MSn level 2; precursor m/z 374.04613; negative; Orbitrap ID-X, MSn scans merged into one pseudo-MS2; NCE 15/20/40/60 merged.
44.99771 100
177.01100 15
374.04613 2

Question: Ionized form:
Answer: [M+HCOO]-
Question: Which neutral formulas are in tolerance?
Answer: C15H17ClFNS2 (+1.3 ppm), C20H8FNO3 (-2.7 ppm), C14H16ClNO4S (-2.8 ppm); 46 CHNOPSFCl formulas within 5 ppm
Question: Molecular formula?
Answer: C14H16ClNO4S
Question: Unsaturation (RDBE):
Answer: 7
Question: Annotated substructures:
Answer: alcohol, sulfonamide, benzene ring, aryl chloride
Question: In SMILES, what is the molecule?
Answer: O=S(=O)(c1ccc(Cl)c2ccccc12)N(CCO)CCO
